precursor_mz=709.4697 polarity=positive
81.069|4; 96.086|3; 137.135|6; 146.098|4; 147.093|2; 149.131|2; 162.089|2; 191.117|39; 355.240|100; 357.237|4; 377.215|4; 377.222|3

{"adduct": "[2M+H]+", "formula": "C22H30N2O2", "smiles": "NC(=O)C1(c2ccccc2)CCN(C(=O)C2CCCC3CCCCC32)C1", "name": "1-(decahydronaphthalene-1-carbonyl)-3-phenylpyrrolidine-3-carboxamide", "instrument": "Bruker timsTOF Pro 2", "collision_energy": "20/40/60 eV combined", "ccs": "271.9"}
